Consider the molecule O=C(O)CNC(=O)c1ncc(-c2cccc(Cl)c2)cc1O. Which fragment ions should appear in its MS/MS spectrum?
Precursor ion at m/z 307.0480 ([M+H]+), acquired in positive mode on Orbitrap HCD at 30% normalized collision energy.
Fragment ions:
dominant (over 30%): 222.031	250.026
intermediate (5 to 30%): 176.026 [C10H7ClN+]	261.042 [C13H10ClN2O2+]
minor (up to 5%): 76.039 [C2H6NO2+]	149.015	169.052	204.021 [C11H7ClNO+]
